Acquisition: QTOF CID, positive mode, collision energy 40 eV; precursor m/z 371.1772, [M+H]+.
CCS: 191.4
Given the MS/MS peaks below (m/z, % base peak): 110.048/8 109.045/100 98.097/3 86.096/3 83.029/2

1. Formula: C21H23FN2O3
2. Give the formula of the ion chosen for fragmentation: C21H24FN2O3+
3. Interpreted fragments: 109.045 C7H6F+, 86.096 C5H12N+
4. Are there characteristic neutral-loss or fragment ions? 109.045 = fluorobenzyl
5. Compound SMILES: c1cccc(OCC(=O)NCc2ccc(F)cc2)c1C(=O)N1CCCCC1
